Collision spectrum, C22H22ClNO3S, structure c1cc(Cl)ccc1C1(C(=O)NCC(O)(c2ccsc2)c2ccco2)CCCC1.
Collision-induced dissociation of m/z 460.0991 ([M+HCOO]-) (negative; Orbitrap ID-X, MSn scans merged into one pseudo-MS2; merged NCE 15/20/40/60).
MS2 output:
44.998, 184 / 138.001, 40 C6H4NOS- / 165.996, 196 C7H4NO2S-
177.047, 278 C11H10Cl- / 179.063, 59 C11H12Cl- / 330.090, 162 C18H17ClNO3-
346.067, 570 C18H17ClNO2S- / 414.094, 1000 C22H21ClNO3S-
